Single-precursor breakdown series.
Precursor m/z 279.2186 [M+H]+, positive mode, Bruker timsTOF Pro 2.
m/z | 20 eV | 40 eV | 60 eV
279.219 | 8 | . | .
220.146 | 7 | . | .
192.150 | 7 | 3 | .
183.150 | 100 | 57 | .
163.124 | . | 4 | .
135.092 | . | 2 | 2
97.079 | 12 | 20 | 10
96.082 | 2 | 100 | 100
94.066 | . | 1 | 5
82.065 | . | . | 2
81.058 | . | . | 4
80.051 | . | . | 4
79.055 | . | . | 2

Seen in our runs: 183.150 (C10H19N2O+) tops the low-energy scan, 96.082 (C6H10N+) tops the high-energy scan.
Determine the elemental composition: C15H26N4O. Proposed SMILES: CCCNC(=O)CN1CCCCC1c1nccn1CC.
